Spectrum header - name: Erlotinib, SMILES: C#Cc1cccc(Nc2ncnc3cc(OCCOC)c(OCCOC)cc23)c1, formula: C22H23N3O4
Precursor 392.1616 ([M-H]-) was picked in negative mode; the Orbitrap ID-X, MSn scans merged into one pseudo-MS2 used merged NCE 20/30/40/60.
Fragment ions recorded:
{"mz": [274.0610, 392.1599, 333.1105, 302.0921, 246.0662, 288.0766, 275.0688, 218.0715, 276.0766, 191.0607, 134.0243, 258.0661], "int": [999, 977, 476, 469, 460, 264, 151, 148, 109, 107, 95, 89], "annotation": ["C16H8N3O2-", "C22H22N3O4-", "", "C18H12N3O2-", "C15H8N3O-", "C17H10N3O2-", "", "", "C16H10N3O2-", "", "", "C16H8N3O-"]}
